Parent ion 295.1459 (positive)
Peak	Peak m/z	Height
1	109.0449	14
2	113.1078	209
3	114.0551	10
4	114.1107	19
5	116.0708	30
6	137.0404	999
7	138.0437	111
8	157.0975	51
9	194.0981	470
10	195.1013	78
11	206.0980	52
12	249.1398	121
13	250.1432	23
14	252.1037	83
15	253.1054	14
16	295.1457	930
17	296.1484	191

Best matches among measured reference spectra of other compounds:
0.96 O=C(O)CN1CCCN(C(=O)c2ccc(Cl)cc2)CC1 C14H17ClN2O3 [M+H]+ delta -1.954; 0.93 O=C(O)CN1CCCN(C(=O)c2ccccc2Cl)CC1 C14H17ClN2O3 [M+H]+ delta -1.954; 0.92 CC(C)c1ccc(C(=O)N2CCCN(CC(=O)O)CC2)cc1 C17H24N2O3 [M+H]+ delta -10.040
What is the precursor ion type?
[M+H]+
Formula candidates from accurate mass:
C17H23ClO2 (-0.1 ppm), C12H20F2N2O4 (-1.7 ppm), C15H19FN2O3 (+2.2 ppm), C10H22N4O4S (+8.3 ppm), C13H19ClN6 (+9.0 ppm); 25 CHNOPSFCl formulas within 10 ppm
Which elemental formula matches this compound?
C15H19FN2O3
Fragment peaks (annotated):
252.1037 C13H15FNO3+, 249.1398 C14H18FN2O+, 194.0981 C11H13FNO+, 137.0404 C8H6FO+, 113.1078 C6H13N2+
Losses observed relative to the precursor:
CH2O2 (formic acid (or H2O + CO)) to 249.1398
Contained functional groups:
carboxylic acid, amide, tertiary amine, benzene ring, aryl fluoride
Resolved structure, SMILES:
C1CN(CC(=O)O)CCCN1C(=O)c1ccc(F)c(C)c1
Instrument:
Bruker timsTOF Pro 2
Energy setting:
20 eV
Collision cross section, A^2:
168.1
